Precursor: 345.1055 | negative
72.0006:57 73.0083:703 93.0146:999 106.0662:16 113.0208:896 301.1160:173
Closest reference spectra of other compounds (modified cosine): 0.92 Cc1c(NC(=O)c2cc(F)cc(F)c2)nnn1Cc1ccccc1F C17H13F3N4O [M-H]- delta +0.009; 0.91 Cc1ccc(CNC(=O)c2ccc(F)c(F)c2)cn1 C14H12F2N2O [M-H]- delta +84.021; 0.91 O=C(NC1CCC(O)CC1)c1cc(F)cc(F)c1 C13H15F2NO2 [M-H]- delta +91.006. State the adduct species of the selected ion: [M-H]-. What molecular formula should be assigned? C18H16F2N2O3. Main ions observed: 113.0208 C6H3F2-, 93.0146 C6H2F-, 73.0083 C6H-. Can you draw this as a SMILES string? Cc1ccc(N2CC(CNC(=O)c3c(F)cccc3F)OC2=O)cc1. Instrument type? Orbitrap ID-X, MSn scans merged into one pseudo-MS2. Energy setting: NCE 15/20/40/60 merged.
